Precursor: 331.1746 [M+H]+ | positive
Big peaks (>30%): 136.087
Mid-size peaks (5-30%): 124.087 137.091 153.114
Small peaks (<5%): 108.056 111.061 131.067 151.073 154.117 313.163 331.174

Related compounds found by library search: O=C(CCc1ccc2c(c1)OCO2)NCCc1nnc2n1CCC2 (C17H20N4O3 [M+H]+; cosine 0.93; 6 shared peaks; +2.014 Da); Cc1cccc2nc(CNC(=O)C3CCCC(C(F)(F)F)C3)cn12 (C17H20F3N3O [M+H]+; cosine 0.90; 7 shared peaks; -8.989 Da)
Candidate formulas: C14H28F2O4S (-0.9 ppm), C15H21F3N4O (+1.7 ppm), C10H24F2N6O2S (+7.2 ppm), C15H27ClN4S (+8.6 ppm), C17H24F2O4 (+9.3 ppm); 42 CHNOPSFCl formulas within 10 ppm
Neutral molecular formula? C15H21F3N4O
Peak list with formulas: 153.114 C7H13N4+, 136.087 C7H10N3+, 131.067 C7H9F2+, 124.087 C6H10N3+, 108.056 C5H6N3+
Which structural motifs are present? amide; trifluoromethyl
Top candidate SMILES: O=C(NCCc1nnc2n1CCC2)C1CCCCC1C(F)(F)F
MS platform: Bruker timsTOF Pro 2
Energy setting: 40 eV
CCS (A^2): 172.5
